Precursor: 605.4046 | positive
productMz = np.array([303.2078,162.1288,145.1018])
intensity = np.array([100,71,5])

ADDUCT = [2M+H]+
FORMULA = C18H26N2O2
FRAGMENTS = 303.2078 C18H27N2O2+, 162.1288 C11H16N+, 145.1018 C11H13+
SMILES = Cc1ccccc1C1(CNC(=O)NC2CCC(O)CC2)CC1
INSTRUMENT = Bruker timsTOF Pro 2
COLLISION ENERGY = 20/40/60 eV combined
CCS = 255.8
